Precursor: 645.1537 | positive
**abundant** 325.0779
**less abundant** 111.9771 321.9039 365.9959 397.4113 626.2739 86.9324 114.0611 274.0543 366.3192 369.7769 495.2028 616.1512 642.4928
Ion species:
[2M+H]+
What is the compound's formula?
C15H15ClN2O4
Structure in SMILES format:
Cc1oc(C(C)C)nc1C(=O)Nc1cc(Cl)cc(C(=O)O)c1
Instrument:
Bruker timsTOF Pro 2
CE:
20 eV
Collision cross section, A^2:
230.8
